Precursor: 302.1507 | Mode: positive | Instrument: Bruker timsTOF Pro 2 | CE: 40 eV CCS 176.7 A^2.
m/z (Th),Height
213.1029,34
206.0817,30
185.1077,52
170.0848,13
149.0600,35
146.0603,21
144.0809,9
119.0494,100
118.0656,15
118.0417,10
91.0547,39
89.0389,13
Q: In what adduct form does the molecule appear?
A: [M+H]+
Q: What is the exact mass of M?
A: 301.1426
Q: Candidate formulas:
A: C16H19N3O3 (+2.6 ppm), C13H26ClF2NS (-2.8 ppm), C13H23ClF3NO (+4.6 ppm), C11H20ClN7O (+5.4 ppm), C11H17F2N7O (-9.4 ppm); 30 CHNOPSFCl formulas within 10 ppm
Q: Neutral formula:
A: C16H19N3O3
Q: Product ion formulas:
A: 213.1029 C13H13N2O+, 206.0817 C11H12NO3+, 185.1077 C12H13N2+, 119.0494 C8H7O+, 91.0547 C7H7+
Q: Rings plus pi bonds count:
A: 9
Q: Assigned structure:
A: COC(=O)CNC(=O)c1cccc(Cn2nc(C)cc2C)c1
